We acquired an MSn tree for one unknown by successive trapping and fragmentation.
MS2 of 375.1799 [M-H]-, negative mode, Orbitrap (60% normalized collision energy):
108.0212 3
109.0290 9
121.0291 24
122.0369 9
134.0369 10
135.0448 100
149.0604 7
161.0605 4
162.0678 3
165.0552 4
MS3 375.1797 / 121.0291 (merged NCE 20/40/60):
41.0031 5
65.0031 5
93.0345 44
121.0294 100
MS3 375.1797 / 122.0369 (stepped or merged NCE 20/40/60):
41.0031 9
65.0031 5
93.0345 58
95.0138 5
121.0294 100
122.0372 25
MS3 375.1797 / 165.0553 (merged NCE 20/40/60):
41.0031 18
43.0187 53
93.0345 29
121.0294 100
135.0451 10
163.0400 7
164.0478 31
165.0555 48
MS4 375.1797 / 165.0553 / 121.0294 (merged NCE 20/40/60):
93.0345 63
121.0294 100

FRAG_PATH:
C21H27O6-, minus C14H22O4 gives C7H5O2-
C21H27O6-, minus C14H21O4 gives C7H6O2-
C21H27O6-, minus C12H18O3 gives C9H9O3-, minus C2H4O gives C7H5O2-
{"formula": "C21H28O6", "name": "1,7-bis(4-hydroxy-3-methoxyphenyl)heptane-3,5-diol", "smiles": "COc1cc(CCC(O)CC(O)CCc2ccc(O)c(OC)c2)ccc1O"}
